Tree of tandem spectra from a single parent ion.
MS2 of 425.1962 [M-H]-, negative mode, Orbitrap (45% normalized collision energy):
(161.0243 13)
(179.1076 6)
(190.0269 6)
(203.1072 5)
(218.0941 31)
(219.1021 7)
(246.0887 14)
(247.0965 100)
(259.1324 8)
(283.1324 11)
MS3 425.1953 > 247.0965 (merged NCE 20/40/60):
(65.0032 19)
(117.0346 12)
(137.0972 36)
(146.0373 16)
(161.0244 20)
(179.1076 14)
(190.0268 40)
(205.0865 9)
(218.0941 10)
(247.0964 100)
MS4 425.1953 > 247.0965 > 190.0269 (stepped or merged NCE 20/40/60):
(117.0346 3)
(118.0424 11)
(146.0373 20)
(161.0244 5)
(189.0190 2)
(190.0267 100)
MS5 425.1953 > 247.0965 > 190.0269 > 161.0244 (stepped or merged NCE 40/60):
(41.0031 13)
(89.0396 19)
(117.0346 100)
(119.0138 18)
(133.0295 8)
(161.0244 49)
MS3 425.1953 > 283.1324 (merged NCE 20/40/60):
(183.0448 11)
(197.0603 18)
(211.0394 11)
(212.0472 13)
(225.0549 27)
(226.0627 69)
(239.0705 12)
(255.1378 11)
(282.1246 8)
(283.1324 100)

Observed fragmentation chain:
C25H29O6- -(C11H14O2)-> C14H15O4- -(C4H9)-> C10H6O4- -(CHO)-> C9H5O3-
{"formula": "C25H30O6", "smiles": "CCCCCc1cc2cc(O)cc(Oc3c(O)cc(O)cc3CCCCC)c2c(=O)o1"}
